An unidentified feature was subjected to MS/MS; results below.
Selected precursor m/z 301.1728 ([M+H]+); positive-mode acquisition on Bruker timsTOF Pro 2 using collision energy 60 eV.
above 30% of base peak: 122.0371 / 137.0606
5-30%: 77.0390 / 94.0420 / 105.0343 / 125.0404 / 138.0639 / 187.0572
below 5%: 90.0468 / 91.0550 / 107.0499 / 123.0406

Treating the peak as [M+H]+ leaves a neutral of 301.1728 - 1.0073 = 300.1655 Da.
We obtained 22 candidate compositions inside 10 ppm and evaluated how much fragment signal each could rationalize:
C10H20N8O3 -1.0 ppm, 93%
C12H23F3N2O3 -1.8 ppm, 96%
C15H22F2N2O2 +2.0 ppm, 94%
Both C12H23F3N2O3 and C15H22F2N2O2 rationalize the MS/MS pattern to the same extent, and the correct formula is C15H22F2N2O2 (+2.0 ppm, RDBE 5).
Candidate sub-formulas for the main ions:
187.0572 C9H9F2O2+, loss of C6H14N2
137.0606 C8H9O2+, loss of C7H14F2N2
122.0371 C7H6O2+, loss of C8H17F2N2
77.0390 C6H5+, loss of C9H18F2N2O2; phenyl
Substructure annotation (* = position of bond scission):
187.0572 *Cc1ccc(OC)c(OC(F)F)c1
137.0606 *Cc1ccc(OC)c(O*)c1
122.0371 *Oc1cc(*)ccc1OC
The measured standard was [(1-{[3-(difluoromethoxy)-4-methoxyphenyl]methyl}pyrrolidin-2-yl)methyl](methyl)amine (C15H22F2N2O2), SMILES CNCC1CCCN1Cc1ccc(OC)c(OC(F)F)c1.
